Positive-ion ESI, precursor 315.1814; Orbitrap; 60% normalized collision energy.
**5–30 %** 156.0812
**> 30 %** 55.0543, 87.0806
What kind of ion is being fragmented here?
[M+H]+
Which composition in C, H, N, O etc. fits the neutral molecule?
C17H22N4O2
Which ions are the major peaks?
87.0806 C5H11O+, 55.0543 C4H7+
Structure, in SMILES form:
COCC(C)(C)C(=O)N1CCc2c(nnn2-c2ccccc2)C1
